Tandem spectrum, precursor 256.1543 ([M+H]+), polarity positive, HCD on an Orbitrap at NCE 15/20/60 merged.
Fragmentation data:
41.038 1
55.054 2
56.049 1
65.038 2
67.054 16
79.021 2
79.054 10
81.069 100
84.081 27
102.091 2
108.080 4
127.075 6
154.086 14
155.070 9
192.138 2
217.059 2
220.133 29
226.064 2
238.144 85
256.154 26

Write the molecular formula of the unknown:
C13H21NO4
Assigned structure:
O=C(O)C1CCCC(C(=O)NCC2(CO)CC2)C1
